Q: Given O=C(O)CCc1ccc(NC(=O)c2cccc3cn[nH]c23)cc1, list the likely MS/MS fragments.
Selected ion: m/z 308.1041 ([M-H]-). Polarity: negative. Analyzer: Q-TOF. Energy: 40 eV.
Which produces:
high (> 30 %): m/z 117.046 [C7H5N2-]
mid (5–30 %): m/z 116.038 [C7H4N2-] 236.083 [C14H10N3O-] 249.091
low (≤ 5 %): m/z 146.062 [C9H8NO-] 190.051 [C10H8NO3-] 308.105 [C17H14N3O3-]
